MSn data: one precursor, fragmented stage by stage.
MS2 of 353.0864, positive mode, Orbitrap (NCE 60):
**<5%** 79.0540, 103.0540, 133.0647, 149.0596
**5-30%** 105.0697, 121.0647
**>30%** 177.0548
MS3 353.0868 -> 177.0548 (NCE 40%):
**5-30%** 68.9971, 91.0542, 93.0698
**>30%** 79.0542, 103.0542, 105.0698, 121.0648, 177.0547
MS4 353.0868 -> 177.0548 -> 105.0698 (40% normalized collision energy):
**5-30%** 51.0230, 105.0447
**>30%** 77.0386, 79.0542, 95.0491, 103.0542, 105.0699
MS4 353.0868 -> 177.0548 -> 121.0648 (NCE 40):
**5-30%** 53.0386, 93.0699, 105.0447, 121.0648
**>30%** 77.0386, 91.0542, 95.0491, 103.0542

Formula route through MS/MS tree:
C16H17O9+ -(C6H8O6)-> C10H9O3+ -(C2O2)-> C8H9O+
What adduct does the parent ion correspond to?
[M+H]+
Molecular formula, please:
C16H16O9
Compound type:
Coumarin glycosides
Name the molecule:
4-Methylumbelliferylglucuronide
In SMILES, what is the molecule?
O1C(Oc2ccc3c(C)cc(=O)oc3c2)C(O)C(O)C(O)C1C(=O)O
